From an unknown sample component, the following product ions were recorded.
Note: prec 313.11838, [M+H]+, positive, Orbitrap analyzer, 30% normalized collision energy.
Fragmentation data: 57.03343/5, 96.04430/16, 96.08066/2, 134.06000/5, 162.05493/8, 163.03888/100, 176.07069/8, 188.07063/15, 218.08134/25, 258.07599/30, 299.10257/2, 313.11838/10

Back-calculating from [M+H]+, 313.11838 - 1.0073 yields a neutral mass of 312.1111 Da.
Note: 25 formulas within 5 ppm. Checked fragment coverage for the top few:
C8H18FN6O4P 0.0 ppm, 98%
C17H16N2O4 +0.3 ppm, 100%
C15H18F2N2OS +1.0 ppm, 85%
C14H17FN2O5 -3.4 ppm, 85%
C11H17N6O3P +3.6 ppm, 85%
Coverage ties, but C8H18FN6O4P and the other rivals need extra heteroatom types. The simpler C17H16N2O4 is right (+0.3 ppm; RDBE 11).
Explained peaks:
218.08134 C12H12NO3+, loss of C5H5NO
188.07063 C11H10NO2+, loss of C6H7NO2
176.07069 C10H10NO2+, loss of C7H7NO2
163.03888 C9H7O3+, loss of C8H10N2O
162.05493 C9H8NO2+, loss of C8H9NO2
96.04430 C5H6NO+, loss of C12H11NO3
57.03343 C3H5O+, loss of C14H12N2O3
Here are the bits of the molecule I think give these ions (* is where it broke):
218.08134 *C1CN(C(=O)c2ccc(C(=O)OC)cc2)C1
188.07063 *C(=O)c1ccc(C(=O)N2CC(*)C2)cc1
176.07069 *OC1CN(C(=O)c2ccc(*)cc2)C1
163.03888 *C(=O)c1ccc(C(=O)OC)cc1
Note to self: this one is COC(=O)c1ccc(C(=O)N2CC(Oc3cccnc3)C2)cc1, C17H16N2O4.
